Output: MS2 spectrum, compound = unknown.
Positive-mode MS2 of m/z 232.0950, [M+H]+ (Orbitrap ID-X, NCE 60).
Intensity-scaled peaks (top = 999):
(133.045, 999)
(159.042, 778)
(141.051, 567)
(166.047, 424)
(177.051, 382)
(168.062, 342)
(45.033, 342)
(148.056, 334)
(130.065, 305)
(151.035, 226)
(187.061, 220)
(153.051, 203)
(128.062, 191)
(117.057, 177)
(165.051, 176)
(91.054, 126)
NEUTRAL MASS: 231.0871
PRECURSOR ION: C11H13F3NO+
FRAGMENTS: 177.051 C11H7F2+; 168.062 C9H8F2N+; 166.047 C9H6F2N+; 159.042 C8H6F3+; 148.056 C9H7FN+; 141.051 C8H7F2+; 133.045 C9H6F+; 45.033 C2H5O+
FORMULA: C11H12F3NO
RDBE: 5
CLASS: Oxazinanes / Morpholines
GROUPS: secondary amine; benzene ring; morpholine; trifluoromethyl
NAME: Flumexadol
SMILES: FC(F)(F)c1cccc(C2CNCCO2)c1
